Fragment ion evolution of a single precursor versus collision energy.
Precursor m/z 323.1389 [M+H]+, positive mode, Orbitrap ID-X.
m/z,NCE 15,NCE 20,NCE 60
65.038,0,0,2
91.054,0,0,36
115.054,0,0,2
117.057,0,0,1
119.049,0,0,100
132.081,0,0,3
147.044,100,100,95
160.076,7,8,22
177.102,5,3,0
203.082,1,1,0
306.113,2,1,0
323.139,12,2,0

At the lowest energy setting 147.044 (C9H7O2+) is the base peak; at the highest, 119.049 (C8H7O+) is.
Fragments	160.076 C10H10NO+, 147.044 C9H7O2+, 119.049 C8H7O+, 91.054 C7H7+
Formula	C19H18N2O3
Smiles	O=C(C=Cc1ccc(O)cc1)NCCc1c[nH]c2ccc(O)cc12
Name	N-(p-Coumaroyl) Serotonin
